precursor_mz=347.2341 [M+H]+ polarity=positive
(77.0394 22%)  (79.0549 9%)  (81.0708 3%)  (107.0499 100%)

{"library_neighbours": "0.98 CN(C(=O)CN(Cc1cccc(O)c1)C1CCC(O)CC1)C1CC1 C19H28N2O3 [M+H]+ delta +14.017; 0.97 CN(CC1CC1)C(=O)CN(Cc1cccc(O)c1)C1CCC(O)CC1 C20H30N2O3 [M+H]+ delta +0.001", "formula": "C20H30N2O3", "smiles": "CC(NC(=O)CN(Cc1cccc(O)c1)C1CCC(O)CC1)C1CC1", "instrument": "Bruker timsTOF Pro 2", "collision_energy": "60 eV", "ccs": "189.0"}
